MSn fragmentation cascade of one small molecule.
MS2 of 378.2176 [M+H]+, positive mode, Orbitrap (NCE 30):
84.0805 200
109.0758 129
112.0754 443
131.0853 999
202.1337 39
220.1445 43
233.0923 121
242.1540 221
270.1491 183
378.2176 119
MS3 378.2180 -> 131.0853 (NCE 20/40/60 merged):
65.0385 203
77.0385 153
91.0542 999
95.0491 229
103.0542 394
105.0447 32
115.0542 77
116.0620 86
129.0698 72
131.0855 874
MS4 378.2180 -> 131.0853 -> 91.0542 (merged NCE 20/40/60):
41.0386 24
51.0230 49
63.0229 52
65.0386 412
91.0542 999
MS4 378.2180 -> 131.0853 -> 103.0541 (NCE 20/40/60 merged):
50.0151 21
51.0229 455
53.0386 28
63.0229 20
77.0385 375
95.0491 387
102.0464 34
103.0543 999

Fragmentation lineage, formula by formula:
C23H28N3O2+ -(C13H17N3O2)-> C10H11+ -(C3H4)-> C7H7+
C23H28N3O2+ -(C13H17N3O2)-> C10H11+ -(C2H4)-> C8H7+
{"formula": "C23H27N3O2", "smiles": "Cc1ccc(NC(=O)C2CCCN(C(=O)C3(c4ccccc4)CCC3)C2)nc1"}
